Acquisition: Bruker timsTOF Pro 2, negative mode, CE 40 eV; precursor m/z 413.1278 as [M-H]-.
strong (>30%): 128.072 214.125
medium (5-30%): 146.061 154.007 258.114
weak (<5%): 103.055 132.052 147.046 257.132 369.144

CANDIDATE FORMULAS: C22H23ClN2O4 (+1.1 ppm), C25H22ClF3 (-2.7 ppm), C18H24F5O3P (-7.8 ppm), C11H27N8O3PS2 (-8.3 ppm); 192 CHNOPSFCl formulas within 10 ppm
FORMULA: C22H23ClN2O4
SMILES: CC1(C(=O)O)CCN(C(=O)CC(NC(=O)c2ccccc2Cl)c2ccccc2)C1
